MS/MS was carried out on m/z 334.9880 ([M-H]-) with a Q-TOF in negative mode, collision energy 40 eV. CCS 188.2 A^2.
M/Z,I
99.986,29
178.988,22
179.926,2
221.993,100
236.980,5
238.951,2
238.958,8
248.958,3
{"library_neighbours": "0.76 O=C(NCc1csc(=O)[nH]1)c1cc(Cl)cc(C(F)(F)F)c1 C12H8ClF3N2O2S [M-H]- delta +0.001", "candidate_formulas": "C8H9F4N2O4PS (-1.2 ppm), C12H8ClF3N2O2S (+1.7 ppm), C14H8O8S (+3.8 ppm), C11H5F4N2O4P (+8.8 ppm); 114 CHNOPSFCl formulas within 10 ppm", "formula": "C12H8ClF3N2O2S", "groups": "amide; benzene ring; thiazole; trifluoromethyl; aryl chloride", "smiles": "O=C(NCc1csc(=O)[nH]1)c1ccc(Cl)c(C(F)(F)F)c1", "name": "4-chloro-N-[(2-oxo-2,3-dihydro-1,3-thiazol-4-yl)methyl]-3-(trifluoromethyl)benzamide"}
